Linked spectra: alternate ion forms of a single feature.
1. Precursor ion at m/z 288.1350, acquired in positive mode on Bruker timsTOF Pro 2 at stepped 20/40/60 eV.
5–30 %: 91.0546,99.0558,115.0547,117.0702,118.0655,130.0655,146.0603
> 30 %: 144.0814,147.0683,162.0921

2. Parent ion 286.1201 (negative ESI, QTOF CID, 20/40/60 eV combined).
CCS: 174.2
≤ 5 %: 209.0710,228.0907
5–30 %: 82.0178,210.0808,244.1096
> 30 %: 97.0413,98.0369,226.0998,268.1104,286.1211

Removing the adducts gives 287.1277 from 288.1350 as [M+H]+; 287.1274 from 286.1201 as [M-H]-.
Elemental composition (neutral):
C15H17N3O3
For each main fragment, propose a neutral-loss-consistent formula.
from the [M-H]- precursor, 268.1104 C15H14N3O2-; 244.1096 C13H14N3O2-; 226.0998 C13H12N3O-; 97.0413 C4H5N2O-; 82.0178 C3H2N2O-
What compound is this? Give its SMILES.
Cc1cc(NC(=O)CNc2cccc3c2CC(O)C3)no1
What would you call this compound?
2-[(2-hydroxy-2,3-dihydro-1H-inden-4-yl)amino]-N-(5-methyl-1,2-oxazol-3-yl)acetamide
